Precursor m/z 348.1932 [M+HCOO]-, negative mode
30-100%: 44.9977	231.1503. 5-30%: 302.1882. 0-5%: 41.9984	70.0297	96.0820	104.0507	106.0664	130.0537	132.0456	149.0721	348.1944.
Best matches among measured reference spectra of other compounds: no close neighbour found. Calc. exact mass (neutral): 303.1947. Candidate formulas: C17H25N3O2 (+1.1 ppm), C12H26ClN7 (+3.9 ppm), C15H30NO3P (-4.4 ppm); 6 CHNOPSFCl formulas within 5 ppm. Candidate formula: C17H25N3O2. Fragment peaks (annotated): 302.1882 C17H24N3O2-; 231.1503 C14H19N2O-; 132.0456 C8H6NO-; 104.0507 C7H6N-. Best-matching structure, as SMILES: NC(=O)CCN(Cc1ccccc1)C(=O)NC1CCCCC1. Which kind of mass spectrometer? Orbitrap ID-X, MSn scans merged into one pseudo-MS2. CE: merged NCE 15/20/40/60.
